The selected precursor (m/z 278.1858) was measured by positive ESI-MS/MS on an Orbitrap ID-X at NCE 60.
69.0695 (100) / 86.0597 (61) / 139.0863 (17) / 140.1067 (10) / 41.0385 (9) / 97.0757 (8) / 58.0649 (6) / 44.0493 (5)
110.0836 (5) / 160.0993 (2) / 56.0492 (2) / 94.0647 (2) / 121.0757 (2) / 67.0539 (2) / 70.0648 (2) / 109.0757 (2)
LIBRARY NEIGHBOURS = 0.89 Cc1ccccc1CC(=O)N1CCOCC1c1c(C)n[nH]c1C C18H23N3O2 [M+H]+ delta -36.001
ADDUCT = [M+H]+
NEUTRAL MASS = 277.1790
CANDIDATE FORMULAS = C10H24ClN7 (+1.3 ppm), C15H23N3O2 (-1.8 ppm), C8H23N9S (-4.3 ppm); 4 CHNOPSFCl formulas within 5 ppm
FORMULA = C15H23N3O2
FRAGMENTS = 140.1067 C8H14NO+; 139.0863 C7H11N2O+; 86.0597 C4H8NO+; 69.0695 C5H9+; 41.0385 C3H5+
SMILES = Cc1n[nH]c(C)c1C1COCCN1C(=O)C1CCCC1
